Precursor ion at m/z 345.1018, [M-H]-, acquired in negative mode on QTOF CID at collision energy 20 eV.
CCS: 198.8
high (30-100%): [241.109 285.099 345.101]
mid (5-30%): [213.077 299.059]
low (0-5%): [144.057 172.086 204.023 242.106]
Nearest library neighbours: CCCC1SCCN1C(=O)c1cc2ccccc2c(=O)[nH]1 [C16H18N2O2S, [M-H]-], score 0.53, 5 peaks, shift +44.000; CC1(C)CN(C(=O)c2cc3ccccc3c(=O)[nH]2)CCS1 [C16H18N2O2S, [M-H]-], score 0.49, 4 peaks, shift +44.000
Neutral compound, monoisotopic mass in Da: 346.1100
Which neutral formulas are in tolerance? C16H18N4O3S (-2.6 ppm), C12H14N10OS (+5.2 ppm), C23H19ClO (-9.7 ppm); 92 CHNOPSFCl formulas within 10 ppm
Based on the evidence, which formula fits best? C16H18N4O3S
From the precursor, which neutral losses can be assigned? C2H6O (ethanol) to 299.059
Groups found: ester; amide; thioether; benzene ring
Suggested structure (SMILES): CCOC(=O)C1CSCCN1C(=O)c1cccc(-c2ncn[nH]2)c1
